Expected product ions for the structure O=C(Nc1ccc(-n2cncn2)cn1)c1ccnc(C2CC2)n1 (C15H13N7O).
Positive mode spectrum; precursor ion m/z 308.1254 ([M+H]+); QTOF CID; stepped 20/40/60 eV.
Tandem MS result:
- big peaks, > 30 %: 119.0608 [C7H7N2+]; 188.0570 [C8H6N5O+]; 308.1262 [C15H14N7O+]
- mid-size peaks, 5–30 %: 91.0293 [C5H3N2+]; 118.0403 [C6H4N3+]; 121.0762 [C7H9N2+]; 145.0513 [C7H5N4+]; 290.1160 [C15H12N7+]
CCS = 176.2
